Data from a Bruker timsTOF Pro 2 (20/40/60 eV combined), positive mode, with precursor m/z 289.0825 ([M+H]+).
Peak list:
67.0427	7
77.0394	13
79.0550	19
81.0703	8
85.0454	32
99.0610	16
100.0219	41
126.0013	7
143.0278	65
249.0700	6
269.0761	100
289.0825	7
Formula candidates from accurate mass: C20H10F2 (+0.6 ppm), C12H14F2N2O2S (+2.8 ppm), C9H12F4N2O4 (+6.6 ppm), C8H17ClN2O7 (+9.7 ppm); 47 CHNOPSFCl formulas within 10 ppm
What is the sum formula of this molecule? C12H14F2N2O2S
Annotated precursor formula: C12H15F2N2O2S+
Translate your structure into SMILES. NC(=O)c1cc(NC(=O)CC2CCCC2(F)F)cs1
Name: 4-[2-(2,2-difluorocyclopentyl)acetamido]thiophene-2-carboxamide
